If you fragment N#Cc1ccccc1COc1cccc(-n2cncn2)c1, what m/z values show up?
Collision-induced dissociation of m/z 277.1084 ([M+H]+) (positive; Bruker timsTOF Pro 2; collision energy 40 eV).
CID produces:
strong (>30%): 79.0417 133.0637 161.0586
medium (5-30%): 92.0258 106.0527 116.0497 132.0554
weak (<5%): 180.0819
